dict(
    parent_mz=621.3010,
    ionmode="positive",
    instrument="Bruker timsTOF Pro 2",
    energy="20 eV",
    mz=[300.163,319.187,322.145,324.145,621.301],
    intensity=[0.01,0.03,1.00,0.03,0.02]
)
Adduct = [2M+Na]+
Formula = C15H25NO3S
Fragments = 322.145 C15H25NNaO3S+
